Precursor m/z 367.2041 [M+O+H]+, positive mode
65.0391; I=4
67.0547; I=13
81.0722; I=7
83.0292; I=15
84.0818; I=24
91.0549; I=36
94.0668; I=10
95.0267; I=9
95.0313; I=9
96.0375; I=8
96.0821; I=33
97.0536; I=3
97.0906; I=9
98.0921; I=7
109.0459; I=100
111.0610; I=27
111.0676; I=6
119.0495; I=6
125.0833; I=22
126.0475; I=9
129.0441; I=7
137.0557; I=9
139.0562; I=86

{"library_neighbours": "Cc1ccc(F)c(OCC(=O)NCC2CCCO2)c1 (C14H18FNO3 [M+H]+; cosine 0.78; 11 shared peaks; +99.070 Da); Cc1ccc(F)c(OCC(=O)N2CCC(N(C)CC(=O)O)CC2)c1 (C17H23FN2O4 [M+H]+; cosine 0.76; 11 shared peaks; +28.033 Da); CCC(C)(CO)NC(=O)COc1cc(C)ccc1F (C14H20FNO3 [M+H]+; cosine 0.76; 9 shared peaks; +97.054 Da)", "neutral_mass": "350.2006", "candidate_formulas": "C17H24F2N6 (-3.3 ppm), C19H27FN2O3 (+3.8 ppm), C19H30ClF3 (+8.8 ppm), C14H30N4O4S (+8.9 ppm); 35 CHNOPSFCl formulas within 10 ppm", "formula": "C19H27FN2O3", "fragments": "139.0562 C8H8FO+, 111.0610 C7H8F+, 109.0459 C7H6F+, 96.0821 C6H10N+, 84.0818 C5H10N+", "smiles": "COC1CCN(C2CCCC2NC(=O)COc2cc(C)ccc2F)C1", "instrument": "Bruker timsTOF Pro 2", "collision_energy": "60 eV", "ccs": "190.4"}
